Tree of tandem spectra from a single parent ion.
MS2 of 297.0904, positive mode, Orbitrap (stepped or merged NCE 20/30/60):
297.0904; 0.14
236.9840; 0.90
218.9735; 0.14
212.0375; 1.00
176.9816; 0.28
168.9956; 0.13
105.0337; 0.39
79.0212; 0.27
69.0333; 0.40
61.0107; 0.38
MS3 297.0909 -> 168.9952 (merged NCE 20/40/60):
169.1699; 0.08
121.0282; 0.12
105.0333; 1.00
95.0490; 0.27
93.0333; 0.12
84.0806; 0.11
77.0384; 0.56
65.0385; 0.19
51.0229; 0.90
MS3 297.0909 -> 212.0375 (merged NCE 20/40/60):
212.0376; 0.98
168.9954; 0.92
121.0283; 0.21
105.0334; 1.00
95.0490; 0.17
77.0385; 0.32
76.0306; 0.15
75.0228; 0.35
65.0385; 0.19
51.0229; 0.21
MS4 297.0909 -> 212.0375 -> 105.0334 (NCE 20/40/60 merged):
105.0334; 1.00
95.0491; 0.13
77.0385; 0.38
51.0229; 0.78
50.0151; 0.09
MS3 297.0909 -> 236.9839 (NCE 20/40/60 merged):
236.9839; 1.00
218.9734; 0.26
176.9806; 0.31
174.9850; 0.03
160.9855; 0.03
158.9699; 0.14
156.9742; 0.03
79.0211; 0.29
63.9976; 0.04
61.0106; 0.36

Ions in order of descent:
C13H17N2O4S+ -(C6H12N2O)-> C7H5O3S+
C13H17N2O4S+ -(C4H7NO)-> C9H10NO3S+ -(C2H5NO2S)-> C7H5O+
{"adduct": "[M+H-H2O]+", "formula": "C13H18N2O5S", "smiles": "CC(CNC(=O)c1cccc(S(=O)(=O)N(C)C)c1)C(=O)O"}
